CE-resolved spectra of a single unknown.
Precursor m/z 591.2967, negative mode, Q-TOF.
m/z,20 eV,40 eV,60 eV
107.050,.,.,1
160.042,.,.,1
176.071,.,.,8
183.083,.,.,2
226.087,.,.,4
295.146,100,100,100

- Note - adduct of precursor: [2M-H]-
- Which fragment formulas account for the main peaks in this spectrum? 295.146 C18H19N2O2-
- State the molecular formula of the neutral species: C18H20N2O2
- Deduced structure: Cc1cc(O)cc(C(=O)N2CCN(c3ccccc3)CC2)c1
- Which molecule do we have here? 3-methyl-5-(4-phenylpiperazine-1-carbonyl)phenol
